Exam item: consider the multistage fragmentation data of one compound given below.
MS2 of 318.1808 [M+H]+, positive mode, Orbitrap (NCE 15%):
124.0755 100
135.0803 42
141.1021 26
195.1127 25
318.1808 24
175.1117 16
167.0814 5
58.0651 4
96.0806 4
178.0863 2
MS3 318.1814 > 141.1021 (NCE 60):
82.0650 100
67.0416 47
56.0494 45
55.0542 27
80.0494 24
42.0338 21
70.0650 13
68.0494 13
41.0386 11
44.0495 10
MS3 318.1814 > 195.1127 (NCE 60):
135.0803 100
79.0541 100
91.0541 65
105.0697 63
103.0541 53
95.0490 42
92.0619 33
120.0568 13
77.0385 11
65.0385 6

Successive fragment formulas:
C17H24N3O3+ -(C10H11NO2)-> C7H13N2O+
C17H24N3O3+ -(C7H9NO)-> C10H15N2O2+
FORMULA	C17H23N3O3
NAME	3-(1-cyclopropyl-5-oxopyrrolidin-3-yl)-1-[(3-methoxy-5-methylphenyl)methyl]urea
SMILES	COc1cc(C)cc(CNC(=O)NC2CC(=O)N(C3CC3)C2)c1
